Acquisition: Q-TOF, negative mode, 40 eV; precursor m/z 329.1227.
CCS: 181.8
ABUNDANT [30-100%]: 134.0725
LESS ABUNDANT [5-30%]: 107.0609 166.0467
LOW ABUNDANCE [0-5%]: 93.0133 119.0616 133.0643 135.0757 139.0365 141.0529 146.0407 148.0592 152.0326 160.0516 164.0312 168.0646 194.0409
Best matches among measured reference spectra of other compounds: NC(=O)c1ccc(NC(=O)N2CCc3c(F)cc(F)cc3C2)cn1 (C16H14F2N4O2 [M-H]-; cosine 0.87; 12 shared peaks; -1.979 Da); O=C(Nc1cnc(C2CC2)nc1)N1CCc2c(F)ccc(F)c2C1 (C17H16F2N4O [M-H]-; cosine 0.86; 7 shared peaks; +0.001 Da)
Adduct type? [M-H]-
Which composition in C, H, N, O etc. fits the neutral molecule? C17H16F2N4O
Rings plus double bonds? 11
Best-matching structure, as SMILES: O=C(Nc1cnc(C2CC2)nc1)N1CCc2c(F)cc(F)cc2C1
